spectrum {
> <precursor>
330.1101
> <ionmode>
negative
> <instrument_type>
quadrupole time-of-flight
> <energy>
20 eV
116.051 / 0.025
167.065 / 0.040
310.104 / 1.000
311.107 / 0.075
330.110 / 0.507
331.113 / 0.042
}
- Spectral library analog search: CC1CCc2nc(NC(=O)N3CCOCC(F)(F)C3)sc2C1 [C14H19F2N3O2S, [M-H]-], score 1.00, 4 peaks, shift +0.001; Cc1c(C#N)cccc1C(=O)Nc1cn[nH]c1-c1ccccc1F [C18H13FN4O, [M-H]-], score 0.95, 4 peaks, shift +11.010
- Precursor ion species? [M-H]-
- What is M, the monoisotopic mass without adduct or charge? 331.1166
- Molecular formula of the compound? C14H19F2N3O2S
- Translate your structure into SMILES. CC1(C)CCc2sc(NC(=O)N3CCOCC(F)(F)C3)nc21
